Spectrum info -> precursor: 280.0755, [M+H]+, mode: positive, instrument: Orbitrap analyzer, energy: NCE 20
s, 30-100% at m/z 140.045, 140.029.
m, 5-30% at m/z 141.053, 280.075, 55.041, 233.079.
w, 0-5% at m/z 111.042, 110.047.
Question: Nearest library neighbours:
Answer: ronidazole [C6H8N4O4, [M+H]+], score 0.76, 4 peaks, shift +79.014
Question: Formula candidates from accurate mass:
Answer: C12H13N3O3S (+1.7 ppm), C9H11F6NO2 (-4.2 ppm), C7H14ClN7OS (+4.7 ppm); 23 CHNOPSFCl formulas within 5 ppm
Question: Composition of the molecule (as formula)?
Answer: C12H13N3O3S
Question: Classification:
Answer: Imidazoles
Question: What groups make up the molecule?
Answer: nitro, thioether, benzene ring, imidazole
Question: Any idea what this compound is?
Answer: Fexinidazole
Question: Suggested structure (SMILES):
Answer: CSc1ccc(OCc2ncc([N+](=O)[O-])n2C)cc1
